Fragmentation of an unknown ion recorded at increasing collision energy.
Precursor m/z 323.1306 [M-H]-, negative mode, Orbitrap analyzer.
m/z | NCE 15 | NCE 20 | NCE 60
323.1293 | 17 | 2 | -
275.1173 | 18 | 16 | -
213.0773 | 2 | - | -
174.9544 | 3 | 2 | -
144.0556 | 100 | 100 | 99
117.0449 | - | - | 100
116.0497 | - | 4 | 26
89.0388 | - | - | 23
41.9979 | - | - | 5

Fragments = 144.0556 C8H6N3-
Formula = C18H17FN4O
Smiles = Cc1cccc(C(=O)NCCn2cc(-c3ccccc3)nn2)c1F
